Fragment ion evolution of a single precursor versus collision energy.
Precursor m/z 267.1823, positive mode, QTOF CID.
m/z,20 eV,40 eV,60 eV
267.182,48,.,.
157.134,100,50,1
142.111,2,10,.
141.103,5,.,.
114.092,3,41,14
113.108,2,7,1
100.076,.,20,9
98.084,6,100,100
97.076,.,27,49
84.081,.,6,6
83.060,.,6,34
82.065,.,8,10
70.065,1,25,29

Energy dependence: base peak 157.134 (C8H17N2O+) at low CE -> 98.084 (C5H10N2+) at high CE.
Identify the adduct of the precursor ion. [M+H]+
Key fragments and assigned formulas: 157.134 C8H17N2O+, 142.111 C7H14N2O+, 114.092 C6H12NO+, 100.076 C5H10NO+, 98.084 C5H10N2+, 97.076 C5H9N2+, 83.060 C4H7N2+, 70.065 C4H8N+
Chemical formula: C13H22N4O2
Proposed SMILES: CC(O)CN1CCN(Cc2noc(C3CC3)n2)CC1
